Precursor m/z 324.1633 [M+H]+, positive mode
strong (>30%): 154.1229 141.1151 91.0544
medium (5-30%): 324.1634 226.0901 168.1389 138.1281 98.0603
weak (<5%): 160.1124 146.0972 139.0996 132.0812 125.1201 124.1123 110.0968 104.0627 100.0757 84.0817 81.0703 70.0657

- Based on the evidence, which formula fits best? C17H25NO3S
- Which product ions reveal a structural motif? 91.0544 = benzyl/tropylium
- Functional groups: sulfone; tertiary amine; benzene ring; morpholine
- Translate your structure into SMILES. O=S(=O)(CCN1CCOC2CCCCC21)Cc1ccccc1
- Instrument: Bruker timsTOF Pro 2
- Which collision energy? 40 eV
- CCS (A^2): 171.9
